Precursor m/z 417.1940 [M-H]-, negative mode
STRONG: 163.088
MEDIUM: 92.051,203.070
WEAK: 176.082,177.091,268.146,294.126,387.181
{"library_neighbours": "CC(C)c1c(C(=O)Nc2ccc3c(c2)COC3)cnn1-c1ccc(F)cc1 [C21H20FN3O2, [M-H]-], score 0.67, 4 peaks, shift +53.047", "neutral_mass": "418.2005", "candidate_formulas": "C21H27FN4O4 (-0.9 ppm), C24H26N4O3 (+1.9 ppm), C17H37ClFN2O2PS (+6.4 ppm), C23H31ClF4 (-9.0 ppm); 121 CHNOPSFCl formulas within 10 ppm", "formula": "C24H26N4O3", "precursor_ion": "C24H25N4O3-", "fragments": "294.126 C17H16N3O2-, 163.088 C9H11N2O-, 92.051 C6H6N-", "name": "2-{1-[(2S,3S)-2-(1-benzyl-1H-pyrazol-4-yl)oxolan-3-yl]-N-methylformamido}-N-phenylacetamide", "smiles": "CN(CC(=O)Nc1ccccc1)C(=O)C1CCOC1c1cnn(Cc2ccccc2)c1", "instrument": "Bruker timsTOF Pro 2", "collision_energy": "40 eV", "ccs": "200.1"}
